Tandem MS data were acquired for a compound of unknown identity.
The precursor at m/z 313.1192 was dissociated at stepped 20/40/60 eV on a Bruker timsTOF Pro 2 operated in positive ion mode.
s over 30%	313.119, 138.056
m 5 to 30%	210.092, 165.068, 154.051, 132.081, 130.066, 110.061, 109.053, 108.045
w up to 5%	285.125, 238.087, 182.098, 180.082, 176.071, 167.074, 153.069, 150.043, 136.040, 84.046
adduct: [M+H]+
formula: C17H16N2O4
smiles: Cn1cc(C(=O)N2Cc3ccccc3CC2C(=O)O)ccc1=O
